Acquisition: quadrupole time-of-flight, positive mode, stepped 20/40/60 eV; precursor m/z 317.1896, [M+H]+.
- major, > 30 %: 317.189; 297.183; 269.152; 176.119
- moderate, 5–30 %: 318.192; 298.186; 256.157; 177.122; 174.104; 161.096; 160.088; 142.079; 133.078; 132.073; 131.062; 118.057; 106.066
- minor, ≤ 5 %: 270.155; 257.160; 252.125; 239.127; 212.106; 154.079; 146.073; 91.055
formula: C16H21FN6
fragments: 297.183 C16H21N6+, 269.152 C14H17N6+, 256.157 C14H18N5+, 176.119 C10H14N3+, 133.078 C8H9N2+
neutral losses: FH (hydrogen fluoride) to 297.183
smiles: Cc1nc(C)c(F)c(N2CCCC2c2ccc(N(C)C)nn2)n1
